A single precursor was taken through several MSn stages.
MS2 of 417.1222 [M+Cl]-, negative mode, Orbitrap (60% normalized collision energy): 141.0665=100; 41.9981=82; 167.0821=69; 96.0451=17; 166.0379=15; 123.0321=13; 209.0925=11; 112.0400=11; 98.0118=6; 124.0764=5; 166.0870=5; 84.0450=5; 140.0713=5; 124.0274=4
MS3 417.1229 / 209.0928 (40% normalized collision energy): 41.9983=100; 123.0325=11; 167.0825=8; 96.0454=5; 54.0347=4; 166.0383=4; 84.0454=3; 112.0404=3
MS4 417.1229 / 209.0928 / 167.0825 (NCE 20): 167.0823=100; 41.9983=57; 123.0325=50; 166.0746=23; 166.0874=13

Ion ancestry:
C18H23ClFN2O6-, minus C8H10ClFO3 gives C10H13N2O3-, minus C2H2O gives C8H11N2O2-
- What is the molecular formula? C18H23FN2O6
- Output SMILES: C(F)C(=O)C(CC(=O)O)NC(=O)C(NC(=O)OCc1ccccc1)C(C)C
